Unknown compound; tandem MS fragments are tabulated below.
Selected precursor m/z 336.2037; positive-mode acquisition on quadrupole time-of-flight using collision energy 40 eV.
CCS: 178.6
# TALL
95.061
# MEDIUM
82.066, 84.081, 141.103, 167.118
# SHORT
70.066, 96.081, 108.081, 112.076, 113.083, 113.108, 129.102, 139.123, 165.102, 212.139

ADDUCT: [M+H]+
FORMULA: C16H25N5O3
SMILES: CN1CCCC(N2CC(NC(=O)COCc3ccnn3C)C2)C1=O
